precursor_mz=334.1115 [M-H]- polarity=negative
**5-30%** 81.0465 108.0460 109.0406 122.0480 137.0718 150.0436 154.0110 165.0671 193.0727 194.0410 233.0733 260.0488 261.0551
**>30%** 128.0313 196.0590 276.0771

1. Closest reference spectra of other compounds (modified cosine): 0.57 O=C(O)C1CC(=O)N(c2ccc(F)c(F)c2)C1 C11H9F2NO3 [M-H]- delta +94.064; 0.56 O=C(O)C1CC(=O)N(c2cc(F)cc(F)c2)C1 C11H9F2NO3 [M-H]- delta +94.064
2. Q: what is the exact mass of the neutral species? 335.1194
3. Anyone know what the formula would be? C15H15F2N5O2
4. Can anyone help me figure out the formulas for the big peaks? 196.0590 C10H8F2NO-; 193.0727 C8H9N4O2-; 154.0110 C7H2F2NO-; 128.0313 C6H4F2N-; 109.0406 C5H5N2O-
5. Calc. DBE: 10
6. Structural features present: amide, lactam, benzene ring, aryl fluoride
7. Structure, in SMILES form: Cc1c(NC(=O)C2CC(=O)N(c3cc(F)cc(F)c3)C2)nnn1C
8. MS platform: Bruker timsTOF Pro 2
9. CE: 40 eV
10. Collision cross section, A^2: 190.7
